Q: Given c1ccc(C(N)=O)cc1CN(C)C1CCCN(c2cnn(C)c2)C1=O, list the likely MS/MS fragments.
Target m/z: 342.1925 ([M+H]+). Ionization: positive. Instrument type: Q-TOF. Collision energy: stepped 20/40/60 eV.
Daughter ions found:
Intense, above 30% of base peak: 342.1927 [C18H24N5O2+] / 150.1031 [C8H12N3+] / 134.0604 [C8H8NO+]. Moderate, 5-30%: 325.1661 [C18H21N4O2+] / 217.1342 [C13H17N2O+] / 106.0655 [C7H8N+] / 119.0494 [C8H7O+] / 314.1978 [C17H24N5O+] / 283.1555 [C16H19N4O+] / 297.1719 [C17H21N4O+] / 77.0388 [C6H5+] / 91.0548 [C7H7+].
